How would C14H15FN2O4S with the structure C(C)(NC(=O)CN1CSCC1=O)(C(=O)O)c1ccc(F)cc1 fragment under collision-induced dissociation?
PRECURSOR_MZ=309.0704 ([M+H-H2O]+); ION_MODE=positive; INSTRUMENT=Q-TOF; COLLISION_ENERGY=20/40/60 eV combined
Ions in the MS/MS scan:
[32.9992] 4
[88.0219] 86
[106.0386] 4
[116.0195] 32
[124.0767] 40
[138.0706] 100
[144.0093] 20
[148.0551] 30
[193.1104] 31
